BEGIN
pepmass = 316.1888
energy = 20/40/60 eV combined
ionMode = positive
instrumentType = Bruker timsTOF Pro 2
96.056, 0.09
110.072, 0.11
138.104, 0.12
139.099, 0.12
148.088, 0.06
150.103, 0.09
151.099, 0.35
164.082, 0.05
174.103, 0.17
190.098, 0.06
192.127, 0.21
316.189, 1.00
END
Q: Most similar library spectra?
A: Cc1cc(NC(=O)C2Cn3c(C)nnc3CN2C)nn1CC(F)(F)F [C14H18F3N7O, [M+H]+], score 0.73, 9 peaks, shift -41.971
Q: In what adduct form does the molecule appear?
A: [M+H]+
Q: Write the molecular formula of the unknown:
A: C15H21N7O
Q: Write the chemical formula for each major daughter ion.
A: 174.103 C10H12N3+; 151.099 C7H11N4+; 150.103 C8H12N3+; 148.088 C8H10N3+; 139.099 C6H11N4+; 138.104 C7H12N3+; 110.072 C5H8N3+; 96.056 C4H6N3+
Q: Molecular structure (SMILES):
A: Cc1nnc2n1CC(C(=O)Nc1cc(C3CC3)n(C)n1)N(C)C2
